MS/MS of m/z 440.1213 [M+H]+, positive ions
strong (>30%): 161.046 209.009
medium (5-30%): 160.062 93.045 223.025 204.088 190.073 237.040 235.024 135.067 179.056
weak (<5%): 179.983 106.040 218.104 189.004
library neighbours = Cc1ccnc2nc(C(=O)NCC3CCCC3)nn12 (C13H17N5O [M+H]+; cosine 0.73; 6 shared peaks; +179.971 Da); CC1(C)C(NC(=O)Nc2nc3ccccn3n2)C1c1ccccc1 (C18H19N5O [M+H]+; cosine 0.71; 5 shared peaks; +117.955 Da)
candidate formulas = C18H17ClF3N7O (+1.1 ppm), C20H23ClF5NS (-4.5 ppm), C24H14F5N3 (+7.4 ppm); 251 CHNOPSFCl formulas within 10 ppm
formula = C18H17ClF3N7O
groups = amide; pyridine; pyrimidine; trifluoromethyl; aryl chloride
smiles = Cc1ccnc2nc(C(=O)N3CCCN(c4ncc(C(F)(F)F)cc4Cl)CC3)nn12
instrument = Bruker timsTOF Pro 2
collision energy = 60 eV
ccs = 193.6
